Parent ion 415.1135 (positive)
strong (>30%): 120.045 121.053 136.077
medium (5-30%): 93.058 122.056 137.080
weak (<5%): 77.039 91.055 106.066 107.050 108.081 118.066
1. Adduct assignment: [M+H]+
2. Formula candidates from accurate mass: C12H22N4O10S (+1.4 ppm), C14H24F5O4PS (+2.2 ppm), C10H20Cl2F4N8O (-2.7 ppm), C21H19FN2O4S (+3.1 ppm); 239 CHNOPSFCl formulas within 10 ppm
3. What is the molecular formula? C21H19FN2O4S
4. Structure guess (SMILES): COc1ccccc1N(CC(=O)Nc1cccc(F)c1)S(=O)(=O)c1ccccc1
5. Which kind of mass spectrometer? Bruker timsTOF Pro 2
6. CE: 60 eV
7. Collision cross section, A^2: 192.4
